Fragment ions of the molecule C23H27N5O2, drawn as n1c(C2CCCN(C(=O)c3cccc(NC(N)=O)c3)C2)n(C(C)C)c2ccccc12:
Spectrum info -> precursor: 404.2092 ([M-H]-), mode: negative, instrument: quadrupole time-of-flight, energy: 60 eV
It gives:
"MZ","norm. int."
"117.046","136"
"130.053","93"
"145.042","40"
"156.069","150"
"170.085","68"
"171.093","387"
"171.099","50"
"183.092","30"
"198.103","49"
"319.158","999"
"320.155","197"
"320.169","242"
CCS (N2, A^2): 196.1
